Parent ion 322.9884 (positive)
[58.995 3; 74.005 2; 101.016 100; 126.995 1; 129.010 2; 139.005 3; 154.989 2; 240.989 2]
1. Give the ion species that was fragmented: [M+H]+
2. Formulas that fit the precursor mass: C13H7ClN2O4S (-1.2 ppm), C12H5ClFN4O2P (-3.6 ppm), C10H8ClFN2O5S (-4.7 ppm); 45 CHNOPSFCl formulas within 5 ppm
3. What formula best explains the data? C13H7ClN2O4S
4. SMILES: Clc1ccc2oc(=O)c(C(=O)Nc3nccs3)c(O)c2c1
5. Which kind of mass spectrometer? Orbitrap ID-X
6. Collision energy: 60% (normalized)
